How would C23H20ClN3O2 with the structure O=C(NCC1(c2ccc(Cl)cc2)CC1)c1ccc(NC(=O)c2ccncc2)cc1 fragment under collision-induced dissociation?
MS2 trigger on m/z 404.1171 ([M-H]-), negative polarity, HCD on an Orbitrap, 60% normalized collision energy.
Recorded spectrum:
41.9981  59
75.0235  6
92.0500  57
118.0293  22
122.0242  26
151.0312  5
161.0349  19
173.0349  15
178.0421  7
196.0633  100
197.0711  9
206.0369  6
210.0791  6
240.0770  12
252.0769  34
325.0738  5
